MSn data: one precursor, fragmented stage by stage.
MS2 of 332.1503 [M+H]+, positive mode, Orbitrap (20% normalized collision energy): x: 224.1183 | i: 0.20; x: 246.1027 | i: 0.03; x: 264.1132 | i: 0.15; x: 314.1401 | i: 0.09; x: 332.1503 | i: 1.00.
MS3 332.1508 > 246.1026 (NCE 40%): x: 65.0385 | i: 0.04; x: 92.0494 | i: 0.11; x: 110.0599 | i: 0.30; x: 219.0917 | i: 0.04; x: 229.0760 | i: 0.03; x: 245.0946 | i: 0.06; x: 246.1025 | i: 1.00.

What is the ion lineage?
C19H18N5O+ -(C3H6N2O)-> C16H12N3+
formula	C19H17N5O
smiles	Cc1cccn2cc(-c3ccccc3NC(=O)Cn3cccn3)nc12
